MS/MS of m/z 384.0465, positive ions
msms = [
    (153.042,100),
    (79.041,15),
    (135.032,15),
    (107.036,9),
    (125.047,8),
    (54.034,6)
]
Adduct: [M+H]+
Formula: C15H8F7NO3
Fragments: 153.042 C7H7NO3+; 135.032 C7H5NO2+; 79.041 C5H5N+
Name: Nelonemdaz
Smiles: O=C(O)c1cc(NCc2c(F)c(F)c(C(F)(F)F)c(F)c2F)ccc1O
Instrument: Orbitrap ID-X
Collision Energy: 60% (normalized)
